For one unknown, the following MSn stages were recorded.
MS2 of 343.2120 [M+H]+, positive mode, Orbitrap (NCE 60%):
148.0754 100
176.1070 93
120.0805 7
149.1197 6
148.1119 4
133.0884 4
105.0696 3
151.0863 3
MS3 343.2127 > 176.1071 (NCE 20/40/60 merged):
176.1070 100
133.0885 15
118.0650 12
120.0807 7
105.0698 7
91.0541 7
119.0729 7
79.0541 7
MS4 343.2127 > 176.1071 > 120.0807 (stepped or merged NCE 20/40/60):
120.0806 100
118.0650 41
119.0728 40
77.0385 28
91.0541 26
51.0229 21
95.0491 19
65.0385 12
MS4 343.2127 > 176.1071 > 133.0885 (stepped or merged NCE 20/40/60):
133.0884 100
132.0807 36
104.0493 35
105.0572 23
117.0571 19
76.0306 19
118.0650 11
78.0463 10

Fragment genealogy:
C19H27N4O2+ -(C8H13N3O)-> C11H14NO+ -(C3H4O)-> C8H10N+
C19H27N4O2+ -(C8H13N3O)-> C11H14NO+ -(C2H3O)-> C9H11N+
FORMULA	C19H26N4O2
SMILES	CCN(CC)c1ccc(C(=O)N2CCC(c3cc(N)on3)CC2)cc1
NAME	3-{1-[4-(DIETHYLAMINO)BENZOYL]PIPERIDIN-4-YL}-1,2-OXAZOL-5-AMINE
